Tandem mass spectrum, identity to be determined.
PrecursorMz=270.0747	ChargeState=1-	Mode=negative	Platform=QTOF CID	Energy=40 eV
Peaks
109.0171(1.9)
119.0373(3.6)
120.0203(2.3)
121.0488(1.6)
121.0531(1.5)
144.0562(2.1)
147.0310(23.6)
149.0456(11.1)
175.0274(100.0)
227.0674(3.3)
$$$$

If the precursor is [M-H]-, then M = 270.0747 + 1.0073 = 271.0820 Da.
Of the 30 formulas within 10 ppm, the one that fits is C11H9N7O2 (+0.8 ppm, RDBE 11).
Subformula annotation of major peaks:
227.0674 C10H7N6O-, loss of isocyanic acid (CHNO)
175.0274 C7H3N4O2-, loss of C4H5N3
149.0456 C6H5N4O-, loss of C5H3N3O
147.0310 C6H3N4O-, loss of C5H5N3O
119.0373 C5H3N4-, loss of C6H5N3O2
Substructures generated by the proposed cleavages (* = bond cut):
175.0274 *C(=O)Nc1nnc(-c2ccco2)[nH]1
149.0456 *Nc1nnc(-c2ccco2)[nH]1
147.0310 *Nc1nnc(-c2ccco2)[nH]1
All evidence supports C11H9N7O2 with the connectivity Nc1nccnc1C(=O)Nc1nnc(-c2ccco2)[nH]1.
